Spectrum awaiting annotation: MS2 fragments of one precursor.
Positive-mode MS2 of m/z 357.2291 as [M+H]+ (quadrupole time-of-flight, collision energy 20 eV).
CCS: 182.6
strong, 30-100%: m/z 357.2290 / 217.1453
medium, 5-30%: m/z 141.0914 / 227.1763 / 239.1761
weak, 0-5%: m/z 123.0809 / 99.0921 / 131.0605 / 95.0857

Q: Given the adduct [M+H]+, what is the neutral mass? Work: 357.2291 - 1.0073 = 356.2218 Da.
Formula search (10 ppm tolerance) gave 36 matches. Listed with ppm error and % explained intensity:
C13H28N10S -0.2 ppm, 100%
C20H28N4O2 +1.7 ppm, 100%
C18H33N2O3P -3.0 ppm, 99%
C19H33ClN2O2 -3.5 ppm, 99%
C13H25FN10O +6.0 ppm, 100%
Coverage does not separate C20H28N4O2 from C13H28N10S; the formula is C20H28N4O2 (+1.7 ppm, RDBE 9).
Annotated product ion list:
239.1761 C13H23N2O2+, loss of C7H6N2
227.1763 C12H23N2O2+, loss of C8H6N2
217.1453 C12H17N4+, loss of C8H12O2
141.0914 C8H13O2+, loss of C12H16N4
123.0809 C8H11O+, loss of C12H18N4O
The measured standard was 1-{4-[(1H-1,3-benzodiazol-2-yl)methyl]piperazin-1-yl}-3-(oxan-2-yl)propan-1-one (C20H28N4O2), SMILES O=C(CCC1CCCCO1)N1CCN(Cc2nc3ccccc3[nH]2)CC1.
